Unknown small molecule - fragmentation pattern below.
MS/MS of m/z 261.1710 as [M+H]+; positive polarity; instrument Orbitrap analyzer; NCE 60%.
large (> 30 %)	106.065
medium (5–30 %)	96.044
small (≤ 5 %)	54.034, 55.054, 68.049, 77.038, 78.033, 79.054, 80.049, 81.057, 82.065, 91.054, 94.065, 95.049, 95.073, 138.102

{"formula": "C14H20N4O", "smiles": "CC(C)C(O)Cc1cn(C(C)c2ccccn2)nn1", "name": "3-methyl-1-{1-[(1S)-1-(pyridin-2-yl)ethyl]-1H-1,2,3-triazol-4-yl}butan-2-ol"}
